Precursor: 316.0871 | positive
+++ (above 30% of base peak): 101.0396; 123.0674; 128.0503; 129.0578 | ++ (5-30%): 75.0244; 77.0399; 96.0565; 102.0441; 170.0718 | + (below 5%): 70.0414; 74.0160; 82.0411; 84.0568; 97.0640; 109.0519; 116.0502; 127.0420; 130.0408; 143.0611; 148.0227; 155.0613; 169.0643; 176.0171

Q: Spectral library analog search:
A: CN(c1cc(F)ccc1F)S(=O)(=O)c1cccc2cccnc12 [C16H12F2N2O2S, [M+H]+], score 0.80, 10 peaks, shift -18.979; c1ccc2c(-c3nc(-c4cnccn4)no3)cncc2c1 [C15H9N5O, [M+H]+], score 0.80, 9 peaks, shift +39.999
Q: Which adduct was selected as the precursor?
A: [M+H]+
Q: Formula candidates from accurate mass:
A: C14H13N5O2S (+2.6 ppm), C13H15ClF5N (-4.7 ppm), C16H14ClN3O2 (+7.5 ppm), C9H11F2N9S (-8.9 ppm), C12H23Cl2NO2S (-9.0 ppm); 59 CHNOPSFCl formulas within 10 ppm
Q: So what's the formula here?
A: C14H13N5O2S
Q: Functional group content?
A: sulfonamide, benzene ring, pyridine
Q: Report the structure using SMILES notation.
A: O=S(=O)(c1cccc2cccnc12)N1CCCn2ncnc21
Q: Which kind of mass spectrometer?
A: Bruker timsTOF Pro 2
Q: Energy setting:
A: 60 eV
Q: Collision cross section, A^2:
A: 161.6
